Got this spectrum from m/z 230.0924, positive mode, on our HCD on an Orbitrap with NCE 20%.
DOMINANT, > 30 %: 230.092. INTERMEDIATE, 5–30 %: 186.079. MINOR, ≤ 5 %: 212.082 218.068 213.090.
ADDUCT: [M+H]+
FRAGMENTS: 212.082 C12H10N3O+; 186.079 C11H10N2O+
NEUTRAL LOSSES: H2O (water) to 212.082
FORMULA: C12H11N3O2
CLASS: Organoheterocyclic compounds > Pyridines and derivatives
GROUPS: methoxy; pyridine
SMILES: COc1cc(C=NO)nc(-c2ccccn2)c1
NAME: (E)-4-Methoxy(2,2'-bipyridine)-6-carboxaldehyde oxime
REPORTED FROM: Actinoalloteichus cyanogriseus
